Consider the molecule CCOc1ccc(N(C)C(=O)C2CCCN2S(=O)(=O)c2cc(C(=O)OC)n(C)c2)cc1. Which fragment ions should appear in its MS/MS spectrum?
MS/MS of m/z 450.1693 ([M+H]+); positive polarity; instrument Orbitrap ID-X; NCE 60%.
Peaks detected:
Mass & Height \\
138.055 & 8.8 \\
154.050 & 100.0 \\
202.017 & 84.9 \\
